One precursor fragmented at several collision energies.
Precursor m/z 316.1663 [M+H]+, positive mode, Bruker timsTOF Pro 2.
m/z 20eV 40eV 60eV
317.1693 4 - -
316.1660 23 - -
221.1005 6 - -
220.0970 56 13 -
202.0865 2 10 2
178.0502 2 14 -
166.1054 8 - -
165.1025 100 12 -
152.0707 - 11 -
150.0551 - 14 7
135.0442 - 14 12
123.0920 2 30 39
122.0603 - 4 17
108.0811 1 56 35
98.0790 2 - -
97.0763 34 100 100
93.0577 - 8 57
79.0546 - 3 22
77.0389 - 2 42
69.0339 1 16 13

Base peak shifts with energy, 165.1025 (C9H13N2O+) first, then 97.0763 (C5H9N2+) at the top of the ramp.
Formula	C17H21N3O3
Smiles	Cc1cc(C)n(C(C)CC(=O)Nc2ccc(C(=O)O)c(C)c2)n1
